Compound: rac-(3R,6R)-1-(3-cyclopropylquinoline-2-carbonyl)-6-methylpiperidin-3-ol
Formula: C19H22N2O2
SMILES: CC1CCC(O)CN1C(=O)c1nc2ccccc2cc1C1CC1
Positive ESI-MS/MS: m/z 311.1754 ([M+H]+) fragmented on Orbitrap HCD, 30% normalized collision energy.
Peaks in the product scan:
MAJOR [30-100%]	98.0961 [C6H12N+], 168.0808 [C12H10N+], 311.1763 [C19H23N2O2+]
MODERATE [5-30%]	186.0916, 214.0872, 293.1654 [C19H21N2O+]
